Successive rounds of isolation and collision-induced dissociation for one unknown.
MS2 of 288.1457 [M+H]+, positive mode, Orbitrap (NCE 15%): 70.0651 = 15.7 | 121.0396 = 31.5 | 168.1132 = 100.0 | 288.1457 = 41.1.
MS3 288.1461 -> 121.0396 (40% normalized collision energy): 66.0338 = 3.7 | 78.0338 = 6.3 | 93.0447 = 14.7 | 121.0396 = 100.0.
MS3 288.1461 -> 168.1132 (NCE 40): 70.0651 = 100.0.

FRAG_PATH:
C14H18N5O2+ -(C8H13N3O)-> C6H5N2O+
C14H18N5O2+ -(C6H4N2O)-> C8H14N3O+
{"formula": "C14H17N5O2", "smiles": "CCc1nc(C2CCCN2C(=O)Nc2ccncc2)no1"}
